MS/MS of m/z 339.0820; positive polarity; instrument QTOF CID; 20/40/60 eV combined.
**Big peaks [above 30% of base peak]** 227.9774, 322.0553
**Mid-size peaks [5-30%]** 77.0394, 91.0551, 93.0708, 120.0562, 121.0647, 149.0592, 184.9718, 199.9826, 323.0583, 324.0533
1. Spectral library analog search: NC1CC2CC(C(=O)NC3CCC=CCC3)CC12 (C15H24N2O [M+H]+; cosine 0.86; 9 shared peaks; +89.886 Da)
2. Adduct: [M+H]+
3. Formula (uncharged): C14H19BrN4O
4. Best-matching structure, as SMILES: N1(C(=O)C2CC3CC(N)C3C2)CCn2ncc(Br)c2C1
